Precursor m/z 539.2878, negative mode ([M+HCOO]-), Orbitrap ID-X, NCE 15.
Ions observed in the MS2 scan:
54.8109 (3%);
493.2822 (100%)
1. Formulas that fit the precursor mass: C28H38N4O4 (+0.6 ppm), C18H36F2N10O4 (+1.4 ppm), C25H42ClF3N2O2 (+1.8 ppm), C24H45F2N2O2PS (-2.3 ppm), C22H40F2N4O6 (-4.0 ppm); 64 CHNOPSFCl formulas within 5 ppm
2. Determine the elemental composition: C28H38N4O4
3. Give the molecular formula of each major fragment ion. 493.2822 C28H37N4O4-
4. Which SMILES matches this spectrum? CCOC(=O)c1c(C)[nH]c(C(=O)N2CCC(C(C)C(=O)N3CCN(c4ccccc4)CC3)CC2)c1C
